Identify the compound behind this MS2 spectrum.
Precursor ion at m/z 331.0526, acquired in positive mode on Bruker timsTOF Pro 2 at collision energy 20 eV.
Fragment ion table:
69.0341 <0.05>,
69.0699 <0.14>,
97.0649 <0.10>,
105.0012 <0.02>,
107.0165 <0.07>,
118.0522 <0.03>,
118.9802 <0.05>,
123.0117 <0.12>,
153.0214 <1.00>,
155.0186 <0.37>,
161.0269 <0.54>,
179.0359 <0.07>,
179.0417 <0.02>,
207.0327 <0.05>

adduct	[M+H]+
formula	C13H15ClN2O4S
smiles	CC(c1nc(-c2ccc(Cl)cc2)no1)S(=O)(=O)CCCO
